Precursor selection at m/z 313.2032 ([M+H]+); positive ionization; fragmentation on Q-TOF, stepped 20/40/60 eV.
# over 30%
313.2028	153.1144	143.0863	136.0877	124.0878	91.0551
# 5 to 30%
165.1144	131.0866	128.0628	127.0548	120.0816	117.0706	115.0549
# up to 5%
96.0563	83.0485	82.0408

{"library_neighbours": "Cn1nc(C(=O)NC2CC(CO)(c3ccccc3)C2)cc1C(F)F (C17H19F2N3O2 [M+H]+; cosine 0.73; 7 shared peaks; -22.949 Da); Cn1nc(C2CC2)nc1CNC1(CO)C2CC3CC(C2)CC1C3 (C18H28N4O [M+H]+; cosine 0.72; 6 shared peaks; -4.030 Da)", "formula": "C18H24N4O", "precursor_ion": "C18H25N4O+", "diagnostic_ions": "91.0551 = benzyl/tropylium", "smiles": "N(Cc1nnc2n1CCCC2)C(c1ccccc1)C1CCOC1", "name": "[(oxolan-3-yl)(phenyl)methyl]({5H,6H,7H,8H-[1,2,4]triazolo[4,3-a]pyridin-3-yl}methyl)amine"}
